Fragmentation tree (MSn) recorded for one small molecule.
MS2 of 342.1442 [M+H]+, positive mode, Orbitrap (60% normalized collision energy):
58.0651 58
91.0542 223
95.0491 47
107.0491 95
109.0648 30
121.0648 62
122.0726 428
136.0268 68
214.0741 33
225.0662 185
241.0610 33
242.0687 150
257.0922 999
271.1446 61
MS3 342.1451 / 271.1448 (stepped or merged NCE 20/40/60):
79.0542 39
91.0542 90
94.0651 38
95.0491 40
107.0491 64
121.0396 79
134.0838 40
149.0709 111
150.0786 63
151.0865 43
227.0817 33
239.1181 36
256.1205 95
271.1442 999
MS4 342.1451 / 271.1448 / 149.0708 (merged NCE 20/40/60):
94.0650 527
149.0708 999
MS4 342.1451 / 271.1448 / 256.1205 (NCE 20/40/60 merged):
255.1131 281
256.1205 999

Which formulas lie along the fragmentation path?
C18H20N3O4+, minus C2HNO2 gives C16H19N2O2+, minus C8H10O gives C8H9N2O+
C18H20N3O4+, minus C2HNO2 gives C16H19N2O2+, minus CH3 gives C15H16N2O2+
Q: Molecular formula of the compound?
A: C18H19N3O4
Q: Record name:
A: AUT1
Q: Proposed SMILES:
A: CCC1NC(=O)N(c2ccc(Oc3ccc(C)c(OC)c3)nc2)C1=O
